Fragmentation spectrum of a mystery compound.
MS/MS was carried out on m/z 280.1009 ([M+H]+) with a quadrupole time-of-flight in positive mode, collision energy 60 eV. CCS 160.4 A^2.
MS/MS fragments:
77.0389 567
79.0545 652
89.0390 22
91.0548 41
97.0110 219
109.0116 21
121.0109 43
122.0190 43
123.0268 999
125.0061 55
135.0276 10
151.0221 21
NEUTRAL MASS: 279.0929
PRECURSOR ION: C14H18NO3S+
FRAGMENTS: 125.0061 C6H5OS+, 123.0268 C7H7S+, 97.0110 C5H5S+, 79.0545 C6H7+, 77.0389 C6H5+
FORMULA: C14H17NO3S
RDBE: 7
GROUPS: carboxylic acid, amide, pyrrolidine, thiophene
NAME: 1-(3-cyclopropylthiophene-2-carbonyl)-3-methylpyrrolidine-3-carboxylic acid
SMILES: CC1(C(=O)O)CCN(C(=O)c2sccc2C2CC2)C1
